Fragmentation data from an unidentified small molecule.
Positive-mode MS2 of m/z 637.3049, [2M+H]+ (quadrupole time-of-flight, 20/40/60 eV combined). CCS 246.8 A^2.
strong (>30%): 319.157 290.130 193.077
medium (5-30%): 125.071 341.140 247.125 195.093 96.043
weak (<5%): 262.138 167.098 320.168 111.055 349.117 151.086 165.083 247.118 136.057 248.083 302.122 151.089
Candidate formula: C16H19FN4O2
SMILES: O=C(NC1C2CNCC21)N1CCN(c2cccc(F)c2)C(=O)C1
